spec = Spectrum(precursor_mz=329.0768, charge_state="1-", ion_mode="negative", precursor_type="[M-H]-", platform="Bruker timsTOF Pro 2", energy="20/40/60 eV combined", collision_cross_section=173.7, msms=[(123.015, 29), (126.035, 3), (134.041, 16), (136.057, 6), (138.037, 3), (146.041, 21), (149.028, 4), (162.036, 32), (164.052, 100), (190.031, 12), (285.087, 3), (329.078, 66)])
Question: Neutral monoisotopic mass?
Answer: 330.0838
Question: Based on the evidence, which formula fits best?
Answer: C17H15FN2O2S
Question: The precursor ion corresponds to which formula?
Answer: C17H14FN2O2S-
Question: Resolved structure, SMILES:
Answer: CSc1ccccc1NC(=O)C1CC(=O)Nc2cc(F)ccc21
